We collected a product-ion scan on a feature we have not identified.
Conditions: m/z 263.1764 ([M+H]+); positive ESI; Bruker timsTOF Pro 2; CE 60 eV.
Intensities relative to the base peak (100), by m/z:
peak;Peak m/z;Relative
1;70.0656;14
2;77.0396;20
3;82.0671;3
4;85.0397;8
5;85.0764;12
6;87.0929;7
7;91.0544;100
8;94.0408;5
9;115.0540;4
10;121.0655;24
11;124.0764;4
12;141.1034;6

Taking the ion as [M+H]+, the neutral mass is 263.1764 - 1.0073 = 262.1691 Da.
Searched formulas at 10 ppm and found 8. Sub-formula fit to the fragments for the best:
C12H23FN2O3 -0.6 ppm, 22%
C15H22N2O2 +3.8 ppm, 98%
C10H23ClN6 +7.1 ppm, 31%
C12H26N2O2S -9.1 ppm, 22%
C8H19FN8O +9.7 ppm, 26%
Annotation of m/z 141.1034 as C7H13N2O+ requires C15H22N2O2; C10H23ClN6 cannot supply it.
We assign C15H22N2O2, which fits the MS/MS peaks best (+3.8 ppm; RDBE = 6).
Main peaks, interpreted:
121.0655 C8H9O+, loss of C7H14N2O
91.0544 C7H7+, loss of C8H16N2O2
87.0929 C4H11N2+, loss of C11H12O2
85.0764 C4H9N2+, loss of C11H14O2
85.0397 C3H5N2O+, loss of C12H18O
77.0396 C6H5+, loss of C9H18N2O2; phenyl
70.0656 C4H8N+, loss of C11H15NO2; pyrrolinium (proline/pyrrolidine immonium)
The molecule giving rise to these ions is CCC(Oc1cccc(C)c1)C(=O)N1CCC(N)C1 (C15H22N2O2).
